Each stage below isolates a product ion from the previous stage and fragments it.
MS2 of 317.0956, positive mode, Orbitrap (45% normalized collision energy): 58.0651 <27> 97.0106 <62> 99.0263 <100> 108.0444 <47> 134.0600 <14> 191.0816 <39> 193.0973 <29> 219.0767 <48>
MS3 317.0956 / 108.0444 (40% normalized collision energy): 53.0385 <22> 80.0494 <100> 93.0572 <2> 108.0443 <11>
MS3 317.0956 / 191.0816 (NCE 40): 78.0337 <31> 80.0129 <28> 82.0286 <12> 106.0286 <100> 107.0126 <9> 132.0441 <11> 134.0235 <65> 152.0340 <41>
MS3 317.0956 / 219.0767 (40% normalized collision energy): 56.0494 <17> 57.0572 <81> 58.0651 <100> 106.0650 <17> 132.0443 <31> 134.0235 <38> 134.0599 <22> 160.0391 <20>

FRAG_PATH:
C16H17N2O3S+, minus C10H11NO2S gives C6H6NO+
C16H17N2O3S+, minus C6H6OS gives C10H11N2O2+
C16H17N2O3S+, minus C5H6S gives C11H11N2O3+
How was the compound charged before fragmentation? [M+H]+. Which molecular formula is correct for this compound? C16H16N2O3S. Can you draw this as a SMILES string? CN1CCOc2ccc(NC(=O)Cc3cccs3)cc2C1=O.
